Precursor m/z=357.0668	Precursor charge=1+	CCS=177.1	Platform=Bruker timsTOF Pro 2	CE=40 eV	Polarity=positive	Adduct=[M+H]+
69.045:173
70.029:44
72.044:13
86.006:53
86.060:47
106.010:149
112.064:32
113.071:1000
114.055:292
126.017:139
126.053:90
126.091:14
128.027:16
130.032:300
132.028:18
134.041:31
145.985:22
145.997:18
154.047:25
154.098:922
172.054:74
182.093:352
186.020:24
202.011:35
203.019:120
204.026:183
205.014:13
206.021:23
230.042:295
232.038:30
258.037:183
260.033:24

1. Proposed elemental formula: C11H15F3N4O2S2
2. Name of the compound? 2-{[5-(morpholin-4-yl)-1,3,4-thiadiazol-2-yl]sulfanyl}-N-(2,2,2-trifluoroethyl)propanamide
3. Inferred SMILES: CC(Sc1nnc(N2CCOCC2)s1)C(=O)NCC(F)(F)F
